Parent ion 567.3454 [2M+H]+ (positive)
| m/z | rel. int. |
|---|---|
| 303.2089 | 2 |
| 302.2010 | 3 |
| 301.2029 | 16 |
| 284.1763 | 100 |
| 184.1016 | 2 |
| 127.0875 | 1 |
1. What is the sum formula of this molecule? C17H21N3O
2. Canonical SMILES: Cn1c(C(=O)N2CCC(CN)C2)ccc1-c1ccccc1
3. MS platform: Bruker timsTOF Pro 2
4. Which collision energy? 20 eV
5. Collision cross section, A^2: 243.9
